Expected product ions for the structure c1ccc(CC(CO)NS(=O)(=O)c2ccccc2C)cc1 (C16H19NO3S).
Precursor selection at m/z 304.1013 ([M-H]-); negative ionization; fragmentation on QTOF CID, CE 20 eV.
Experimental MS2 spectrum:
strong (>30%): 170.0277 [C7H8NO2S-] 304.1013 [C16H18NO3S-]
medium (5-30%): 155.0170 [C7H7O2S-] 212.0385 [C9H10NO3S-]
weak (<5%): 194.0275 [C9H8NO2S-]
Ion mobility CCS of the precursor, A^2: 168.1
